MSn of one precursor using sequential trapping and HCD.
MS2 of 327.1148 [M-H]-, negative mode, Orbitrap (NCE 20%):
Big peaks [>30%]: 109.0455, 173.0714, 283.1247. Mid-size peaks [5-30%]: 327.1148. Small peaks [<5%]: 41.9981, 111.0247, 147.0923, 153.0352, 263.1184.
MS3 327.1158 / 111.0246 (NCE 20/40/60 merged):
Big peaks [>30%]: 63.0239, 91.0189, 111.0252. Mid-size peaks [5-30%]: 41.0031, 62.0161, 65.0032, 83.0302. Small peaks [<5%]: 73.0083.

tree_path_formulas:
C18H16FN2O3-, minus C9H13FN2O3 gives C9H3-
- Give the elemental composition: C18H17FN2O3
- Elucidated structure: O=C(Cc1ccc(F)cc1)NCc1ccc(C(=O)O)c(C2CC2)n1
